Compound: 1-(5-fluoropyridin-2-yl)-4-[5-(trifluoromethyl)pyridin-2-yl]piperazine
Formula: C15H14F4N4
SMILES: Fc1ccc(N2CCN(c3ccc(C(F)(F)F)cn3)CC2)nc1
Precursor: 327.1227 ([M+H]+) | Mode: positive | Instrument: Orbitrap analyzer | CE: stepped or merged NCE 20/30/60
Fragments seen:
strong (>30%): 189.0634 [C8H8F3N2+] 327.1225 [C15H15F4N4+] 139.0666 [C7H8FN2+]
medium (5-30%): 162.0526 114.0350 164.0319 112.0558 137.0511 [C7H6FN2+]
weak (<5%): 163.0479 [C6H6F3N2+] 113.0510 [C5H6FN2+] 215.0791 [C10H10F3N2+] 187.0480 [C8H6F3N2+] 119.0605 [C7H7N2+] 165.0823 [C9H10FN2+]
